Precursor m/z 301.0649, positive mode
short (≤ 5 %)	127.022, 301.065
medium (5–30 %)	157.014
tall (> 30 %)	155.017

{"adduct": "[M+H]+", "neutral_mass": "300.0569", "formula": "C15H12N2O3S", "precursor_ion": "C15H13N2O3S+", "fragments": "155.017 C7H7O2S+", "smiles": "COC(=O)c1ccc(Cn2cnc3ccccc3c2=O)s1", "name": "methyl 5-[(4-oxo-3,4-dihydroquinazolin-3-yl)methyl]thiophene-2-carboxylate", "instrument": "Bruker timsTOF Pro 2", "collision_energy": "20 eV", "ccs": "170.1"}
